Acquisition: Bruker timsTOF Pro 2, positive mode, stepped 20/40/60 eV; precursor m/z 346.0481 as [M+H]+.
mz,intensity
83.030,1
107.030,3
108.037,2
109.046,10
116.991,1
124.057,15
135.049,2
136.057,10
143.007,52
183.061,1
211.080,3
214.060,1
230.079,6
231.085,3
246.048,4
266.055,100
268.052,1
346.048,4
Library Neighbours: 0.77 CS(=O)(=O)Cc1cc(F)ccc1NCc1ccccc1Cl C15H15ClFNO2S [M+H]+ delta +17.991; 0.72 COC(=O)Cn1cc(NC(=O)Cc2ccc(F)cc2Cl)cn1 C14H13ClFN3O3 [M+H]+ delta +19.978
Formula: C15H14ClF2NO2S
Fragments: 266.055 C14H11ClF2N+, 246.048 C14H10ClFN+, 230.079 C14H10F2N+
Groups: sulfone; aniline nitrogen; benzene ring; aryl fluoride; aryl chloride
Name: N-[(5-chloro-2-fluorophenyl)methyl]-4-fluoro-2-(methanesulfonylmethyl)aniline
Smiles: CS(=O)(=O)Cc1cc(F)ccc1NCc1cc(Cl)ccc1F
